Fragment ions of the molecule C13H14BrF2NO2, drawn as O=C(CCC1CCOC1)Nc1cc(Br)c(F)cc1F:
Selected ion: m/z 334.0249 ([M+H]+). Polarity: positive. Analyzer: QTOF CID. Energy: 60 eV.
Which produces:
m=67.0557 i=3 C5H7+, m=77.0386 i=7 C6H5+, m=77.0414 i=2, m=79.0535 i=9 C6H7+, m=81.0329 i=4 C5H5O+, m=81.0701 i=7 C6H9+, m=83.0499 i=33 C5H7O+, m=85.0285 i=3, m=100.0118 i=3, m=109.0652 i=2 C7H9O+, m=127.0230 i=27 C6H3F2N+, m=133.0451 i=2, m=160.9406 i=2, m=178.9308 i=100, m=205.9413 i=51 C6H3BrF2N+
